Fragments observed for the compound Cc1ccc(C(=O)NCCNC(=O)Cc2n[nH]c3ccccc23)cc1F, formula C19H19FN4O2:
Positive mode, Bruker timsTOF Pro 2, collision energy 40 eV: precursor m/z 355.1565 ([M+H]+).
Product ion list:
> 30 %:
131.061 [C8H7N2+], 137.040 [C8H6FO+], 180.082 [C10H11FNO+]
5–30 %:
109.045 [C7H6F+], 159.056, 201.114, 202.098
≤ 5 %:
158.071 [C9H8N3+], 179.098 [C10H12FN2+]
Collision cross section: 185.8
